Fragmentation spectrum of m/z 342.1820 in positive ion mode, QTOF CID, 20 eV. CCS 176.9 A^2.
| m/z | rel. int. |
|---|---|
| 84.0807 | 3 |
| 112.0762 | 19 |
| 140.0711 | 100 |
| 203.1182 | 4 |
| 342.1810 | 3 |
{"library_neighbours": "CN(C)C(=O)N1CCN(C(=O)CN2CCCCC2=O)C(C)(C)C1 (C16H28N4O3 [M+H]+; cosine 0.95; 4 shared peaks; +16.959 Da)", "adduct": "[M+H]+", "formula": "C19H23N3O3", "fragments": "203.1182 C12H15N2O+, 140.0711 C7H10NO2+, 112.0762 C6H10NO+", "diagnostic_ions": "84.0807 = tetrahydropyridinium (piperidine type)", "smiles": "O=C1CCCCN1CC(=O)N1CCCCC1c1nc2ccccc2o1"}
